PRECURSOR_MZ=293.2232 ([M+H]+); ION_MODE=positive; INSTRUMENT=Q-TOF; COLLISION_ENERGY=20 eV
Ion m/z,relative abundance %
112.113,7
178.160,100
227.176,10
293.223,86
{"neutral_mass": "292.2151", "formula": "C17H28N2O2", "smiles": "CC(C)C(NCC1CC2C=CC1C2)C(=O)N1CCOCC1"}
